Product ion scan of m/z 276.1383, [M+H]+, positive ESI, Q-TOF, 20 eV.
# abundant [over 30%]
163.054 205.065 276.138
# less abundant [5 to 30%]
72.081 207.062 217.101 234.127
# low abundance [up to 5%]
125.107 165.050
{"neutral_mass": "275.1304", "formula": "C11H21N3O3S", "fragments": "234.127 C9H20N3O2S+, 217.101 C9H17N2O2S+, 205.065 C7H13N2O3S+, 163.054 C5H11N2O2S+, 125.107 C7H13N2+, 72.081 C4H10N+", "rdbe": "3", "smiles": "CC(=O)NC1CCCN(S(=O)(=O)N2CCCC2)C1", "name": "N-[1-(pyrrolidine-1-sulfonyl)piperidin-3-yl]acetamide"}
